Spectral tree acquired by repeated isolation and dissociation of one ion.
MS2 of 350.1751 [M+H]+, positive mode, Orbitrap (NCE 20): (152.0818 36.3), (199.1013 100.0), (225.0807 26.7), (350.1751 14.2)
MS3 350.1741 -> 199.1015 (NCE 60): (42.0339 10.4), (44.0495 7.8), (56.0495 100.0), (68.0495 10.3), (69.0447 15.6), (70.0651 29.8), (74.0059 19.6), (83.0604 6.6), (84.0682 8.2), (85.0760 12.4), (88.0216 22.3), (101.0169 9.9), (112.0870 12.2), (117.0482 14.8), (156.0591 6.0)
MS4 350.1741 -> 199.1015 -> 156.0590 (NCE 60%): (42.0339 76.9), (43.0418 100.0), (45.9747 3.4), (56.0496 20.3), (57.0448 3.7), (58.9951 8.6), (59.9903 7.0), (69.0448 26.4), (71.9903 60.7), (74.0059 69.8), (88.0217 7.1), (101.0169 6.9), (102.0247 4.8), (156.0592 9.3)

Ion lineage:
C15H24N7OS+ -(C7H9N3O)-> C8H15N4S+ -(C2H5N)-> C6H10N3S+
{"formula": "C15H23N7OS", "smiles": "CCc1nsc(N2CCN(C(=O)Nc3cn(C)nc3CC)CC2)n1"}
